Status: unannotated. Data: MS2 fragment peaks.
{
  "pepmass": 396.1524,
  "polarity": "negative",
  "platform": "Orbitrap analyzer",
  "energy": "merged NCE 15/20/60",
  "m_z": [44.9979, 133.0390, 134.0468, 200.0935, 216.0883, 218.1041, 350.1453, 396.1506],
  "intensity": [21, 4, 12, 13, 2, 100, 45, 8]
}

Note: [M+HCOO]- assumed; M = 396.1524 - 44.9982 = 351.1542 Da.
5 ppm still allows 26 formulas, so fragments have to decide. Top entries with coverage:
C15H21N5O5 -0.2 ppm, 100%
C14H25NO9 +3.6 ppm, 92%
C16H22FN5OS +3.7 ppm, 100%
Candidate C15H21N5O5 preferred (-0.2 ppm, RDBE 8); candidates such as C16H22FN5OS achieve the same coverage only with more heteroatom kinds.
Working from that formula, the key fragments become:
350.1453 C15H20N5O5-, loss of formic acid from the adduct (CH2O2)
218.1041 C10H12N5O-, loss of C6H10O6
200.0935 C10H10N5-, loss of C6H12O7
134.0468 C5H4N5-, loss of C11H18O7; deprotonated adenine
133.0390 C5H3N5-, loss of C11H19O7
So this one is N-2-Hydroxycyclopentyladenosine, C15H21N5O5, with SMILES OCC1OC(n2cnc3c(NC4CCCC4O)ncnc32)C(O)C1O.
Which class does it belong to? Nucleosides, nucleotides, and analogues / Purine nucleosides
